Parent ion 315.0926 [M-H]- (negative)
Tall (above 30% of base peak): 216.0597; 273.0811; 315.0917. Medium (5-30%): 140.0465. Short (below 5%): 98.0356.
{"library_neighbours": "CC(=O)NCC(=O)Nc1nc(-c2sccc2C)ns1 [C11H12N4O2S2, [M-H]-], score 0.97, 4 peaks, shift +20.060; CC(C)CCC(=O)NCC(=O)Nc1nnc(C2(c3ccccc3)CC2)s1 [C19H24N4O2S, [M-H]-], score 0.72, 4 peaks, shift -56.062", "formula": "C15H16N4O2S", "fragments": "273.0811 C13H13N4OS-, 216.0597 C11H10N3S-", "smiles": "CC(=O)NCC(=O)Nc1nnc(C2(c3ccccc3)CC2)s1", "name": "2-acetamido-N-[5-(1-phenylcyclopropyl)-1,3,4-thiadiazol-2-yl]acetamide", "instrument": "Bruker timsTOF Pro 2", "collision_energy": "20 eV", "ccs": "183.0"}
